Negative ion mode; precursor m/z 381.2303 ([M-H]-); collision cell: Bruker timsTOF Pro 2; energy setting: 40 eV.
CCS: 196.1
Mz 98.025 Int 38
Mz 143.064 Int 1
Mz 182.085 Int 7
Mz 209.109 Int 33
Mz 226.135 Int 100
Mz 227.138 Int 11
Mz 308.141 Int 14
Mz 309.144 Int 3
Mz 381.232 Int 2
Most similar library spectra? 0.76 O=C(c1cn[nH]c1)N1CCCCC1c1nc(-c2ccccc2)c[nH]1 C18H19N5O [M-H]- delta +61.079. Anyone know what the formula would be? C22H30N4O2. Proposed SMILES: CCN(CC)C(=O)CCC(=O)N1CCCCC1c1nc(-c2ccccc2)c[nH]1.
